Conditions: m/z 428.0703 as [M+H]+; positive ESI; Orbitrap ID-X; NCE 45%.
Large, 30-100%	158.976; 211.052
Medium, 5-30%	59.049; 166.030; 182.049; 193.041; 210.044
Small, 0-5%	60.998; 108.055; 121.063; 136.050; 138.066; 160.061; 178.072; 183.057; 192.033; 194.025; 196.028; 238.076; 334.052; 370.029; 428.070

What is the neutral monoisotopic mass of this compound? 427.0637. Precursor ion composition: C17H20Cl2N5O2S+. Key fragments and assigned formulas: 334.052 C14H13ClN5OS+; 210.044 C7H8N5OS+; 192.033 C7H6N5S+; 182.049 C6H8N5S+; 158.976 C7H5Cl2+; 59.049 C3H7O+. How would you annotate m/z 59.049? C3H7O+. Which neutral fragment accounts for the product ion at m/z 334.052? C3H7ClO. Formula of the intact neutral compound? C17H19Cl2N5O2S. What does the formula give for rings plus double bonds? 10. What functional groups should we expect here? methoxy, thioether, benzene ring, pyrazole, aryl chloride. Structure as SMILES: COCCn1c(SCc2ccc(Cl)cc2Cl)nnc1-c1cn(C)nc1OC.
